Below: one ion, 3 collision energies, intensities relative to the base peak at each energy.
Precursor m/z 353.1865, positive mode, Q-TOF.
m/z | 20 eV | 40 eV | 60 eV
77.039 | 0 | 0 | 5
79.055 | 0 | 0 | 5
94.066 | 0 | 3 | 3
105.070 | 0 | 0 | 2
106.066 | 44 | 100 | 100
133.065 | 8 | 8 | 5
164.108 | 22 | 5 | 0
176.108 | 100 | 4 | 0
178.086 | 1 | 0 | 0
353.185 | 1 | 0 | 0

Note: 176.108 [C11H14NO+] is the top peak at low CE, replaced by 106.066 [C7H8N+] once the energy is high.
Adduct	[M+H]+
Fragments	176.108 C11H14NO+, 164.108 C10H14NO+, 106.066 C7H8N+
Formula	C21H24N2O3
Smiles	CC(C)C(=O)Nc1ccc(CNC(=O)C2OCCc3ccccc32)cc1
